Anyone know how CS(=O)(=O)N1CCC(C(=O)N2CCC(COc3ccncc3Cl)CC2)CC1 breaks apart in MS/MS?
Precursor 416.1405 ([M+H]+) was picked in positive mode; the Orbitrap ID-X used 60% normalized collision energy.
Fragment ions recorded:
**abundant (above 30% of base peak)** 98.0960 [C6H12N+]
**less abundant (5-30%)** 84.0804 [C5H10N+]	130.0051 [C5H5ClNO+]	162.0582 [C6H12NO2S+]
**low abundance (below 5%)** 108.0110 [C2H6NO2S+]
